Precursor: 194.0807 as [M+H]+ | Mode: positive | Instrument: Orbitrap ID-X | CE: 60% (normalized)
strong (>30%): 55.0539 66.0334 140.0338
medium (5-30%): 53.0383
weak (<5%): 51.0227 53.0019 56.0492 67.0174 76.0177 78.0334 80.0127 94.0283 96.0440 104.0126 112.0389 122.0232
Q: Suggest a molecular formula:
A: C10H11NO3
Q: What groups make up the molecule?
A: carboxylic acid; pyridine
Q: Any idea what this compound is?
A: 2-cyclobutoxypyridine-4-carboxylic acid
Q: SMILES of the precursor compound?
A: O=C(O)c1ccnc(OC2CCC2)c1
